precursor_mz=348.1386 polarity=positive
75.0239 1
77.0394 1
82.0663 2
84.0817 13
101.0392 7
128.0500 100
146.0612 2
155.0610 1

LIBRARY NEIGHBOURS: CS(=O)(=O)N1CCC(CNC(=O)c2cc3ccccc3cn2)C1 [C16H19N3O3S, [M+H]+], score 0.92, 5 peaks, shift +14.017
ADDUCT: [M+H]+
CANDIDATE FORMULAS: C15H26NO4PS (-2.0 ppm), C17H21N3O3S (+2.8 ppm), C19H19F2NO3 (-5.7 ppm), C12H25ClF2N3O2P (-8.0 ppm); 72 CHNOPSFCl formulas within 10 ppm
FORMULA: C17H21N3O3S
FRAGMENTS: 128.0500 C9H6N+, 84.0817 C5H10N+
NAME: N-[1-(ethanesulfonyl)piperidin-4-yl]isoquinoline-1-carboxamide
SMILES: CCS(=O)(=O)N1CCC(NC(=O)c2nccc3ccccc23)CC1
INSTRUMENT: Bruker timsTOF Pro 2
COLLISION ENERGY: 60 eV
CCS: 174.2
